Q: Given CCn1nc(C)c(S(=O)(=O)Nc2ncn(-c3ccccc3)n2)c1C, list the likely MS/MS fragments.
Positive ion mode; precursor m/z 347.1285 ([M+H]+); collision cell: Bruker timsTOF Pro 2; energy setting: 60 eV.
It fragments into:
30-100%: 77.0390; 91.0422; 95.0610; 97.0768; 109.0769. 5-30%: 104.0506; 123.0923; 124.1001; 125.1081; 133.0640; 150.0785; 160.0749. 0-5%: 83.0604; 105.0451; 106.0659; 161.0826.
Collision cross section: 185.1
